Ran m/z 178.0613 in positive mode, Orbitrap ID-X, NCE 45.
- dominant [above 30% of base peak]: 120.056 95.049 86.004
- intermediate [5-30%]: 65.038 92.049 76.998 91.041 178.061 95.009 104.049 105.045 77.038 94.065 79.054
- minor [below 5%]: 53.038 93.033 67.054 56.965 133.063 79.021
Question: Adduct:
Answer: [M+H]+
Question: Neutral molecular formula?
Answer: C8H7N3O2
Question: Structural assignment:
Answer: O=C(O)Cn1nnc2ccccc21
